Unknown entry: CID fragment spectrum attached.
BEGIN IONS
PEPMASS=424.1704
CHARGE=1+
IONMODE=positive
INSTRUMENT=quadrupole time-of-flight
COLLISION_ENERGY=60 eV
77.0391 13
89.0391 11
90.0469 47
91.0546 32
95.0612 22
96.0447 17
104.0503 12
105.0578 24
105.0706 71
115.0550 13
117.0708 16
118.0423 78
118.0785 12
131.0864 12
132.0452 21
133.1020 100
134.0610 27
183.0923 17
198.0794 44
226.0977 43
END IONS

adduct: [M+H]+
neutral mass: 423.1617
precursor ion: C23H26N3O3S+
fragments: 226.0977 C13H12N3O+; 198.0794 C12H10N2O+; 134.0610 C8H8NO+; 133.1020 C10H13+; 105.0578 C7H7N+; 95.0612 C5H7N2+; 91.0546 C7H7+; 90.0469 C7H6+
diagnostic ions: 91.0546 = benzyl/tropylium
formula: C23H25N3O3S
smiles: Cc1cc(C)c(C)c(S(=O)(=O)NCc2ccc(C(=O)Nc3cccnc3)cc2)c1C
